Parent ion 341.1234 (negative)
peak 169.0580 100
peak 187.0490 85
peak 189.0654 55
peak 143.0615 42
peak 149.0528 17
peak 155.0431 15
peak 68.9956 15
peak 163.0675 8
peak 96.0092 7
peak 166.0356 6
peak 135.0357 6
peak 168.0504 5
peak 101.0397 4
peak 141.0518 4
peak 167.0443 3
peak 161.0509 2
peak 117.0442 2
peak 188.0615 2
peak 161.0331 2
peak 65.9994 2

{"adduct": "[M-H]-", "neutral_mass": "342.1304", "formula": "C15H17F3N4O2", "fragments": "189.0654 C8H8F3N2-, 187.0490 C8H6F3N2-, 169.0580 C8H7F2N2-, 168.0504 C8H6F2N2-, 163.0675 C9H8FN2-, 155.0431 C7H5F2N2-, 143.0615 C9H7N2-, 68.9956 CF3-", "groups": "amide, pyrazole, trifluoromethyl", "smiles": "Cc1cc(CNC(=O)Cn2nc(C(F)(F)F)c3c2CCCC3)on1", "instrument": "Bruker timsTOF Pro 2", "collision_energy": "60 eV", "ccs": "178.0"}
